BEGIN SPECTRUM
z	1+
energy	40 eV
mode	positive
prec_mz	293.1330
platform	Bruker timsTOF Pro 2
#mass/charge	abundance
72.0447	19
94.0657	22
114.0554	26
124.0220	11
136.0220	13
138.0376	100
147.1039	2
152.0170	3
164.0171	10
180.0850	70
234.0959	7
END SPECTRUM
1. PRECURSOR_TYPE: [M+H]+
2. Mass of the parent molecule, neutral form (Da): 292.1245
3. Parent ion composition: C15H21N2O2S+
4. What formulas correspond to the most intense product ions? 180.0850 C10H14NS+; 138.0376 C7H8NS+; 114.0554 C5H8NO2+; 94.0657 C6H8N+; 72.0447 C3H6NO+
5. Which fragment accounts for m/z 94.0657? C6H8N+
6. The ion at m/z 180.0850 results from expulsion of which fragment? C5H7NO2
7. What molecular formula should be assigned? C15H20N2O2S
8. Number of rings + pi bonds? 7
9. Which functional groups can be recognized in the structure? amide, thioether, benzene ring
10. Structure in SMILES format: C(=O)(CCNC(C)=O)N1CCC(C)Sc2ccccc21
